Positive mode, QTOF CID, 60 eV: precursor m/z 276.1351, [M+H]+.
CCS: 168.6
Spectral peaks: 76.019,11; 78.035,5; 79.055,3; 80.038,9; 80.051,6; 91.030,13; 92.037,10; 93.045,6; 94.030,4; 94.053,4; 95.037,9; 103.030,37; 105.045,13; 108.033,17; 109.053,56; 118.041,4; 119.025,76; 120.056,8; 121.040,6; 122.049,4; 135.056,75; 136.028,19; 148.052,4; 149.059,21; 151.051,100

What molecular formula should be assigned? C14H17N3O3
What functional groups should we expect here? alcohol; methoxy; pyridine
Q: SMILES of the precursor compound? COc1cc(-c2noc(CC3(O)CCCC3)n2)ccn1
